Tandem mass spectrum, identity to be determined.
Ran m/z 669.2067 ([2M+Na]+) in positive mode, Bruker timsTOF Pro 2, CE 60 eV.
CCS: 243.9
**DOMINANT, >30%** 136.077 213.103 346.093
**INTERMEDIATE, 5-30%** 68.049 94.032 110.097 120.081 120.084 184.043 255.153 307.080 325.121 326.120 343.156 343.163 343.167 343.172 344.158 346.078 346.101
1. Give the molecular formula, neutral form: C15H15F2N3O3
2. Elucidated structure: NC(=O)c1nc2cc(NC(=O)C3(C(F)F)CCCC3)ccc2o1
3. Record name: 5-[1-(difluoromethyl)cyclopentaneamido]-1,3-benzoxazole-2-carboxamide
